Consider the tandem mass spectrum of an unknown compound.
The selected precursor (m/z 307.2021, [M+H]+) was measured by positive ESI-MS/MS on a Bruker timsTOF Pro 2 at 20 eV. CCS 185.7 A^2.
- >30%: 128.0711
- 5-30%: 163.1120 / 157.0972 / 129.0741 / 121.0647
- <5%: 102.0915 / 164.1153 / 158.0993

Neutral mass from [M+H]+: 307.2021 - 1.0073 = 306.1948 Da.
Candidates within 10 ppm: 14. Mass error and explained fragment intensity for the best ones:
C17H26N2O3 +1.6 ppm, 94%
C14H27FN2O4 -2.2 ppm, 79%
C10H23FN8O2 +6.6 ppm, 90%
C14H30N2O3S -9.4 ppm, 85%
C17H26N2O3 was retained as the molecular formula: +1.6 ppm, RDBE 6, best fragment agreement.
Assign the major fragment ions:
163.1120 C11H15O+, loss of C6H12N2O2
157.0972 C7H13N2O2+, loss of C10H14O
128.0711 C6H10NO2+, loss of C11H17NO
121.0647 C8H9O+, loss of C9H18N2O2
The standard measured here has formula C17H26N2O3 and structure CCCOc1ccc(CNC(=O)N2CCCC2CO)c(C)c1.
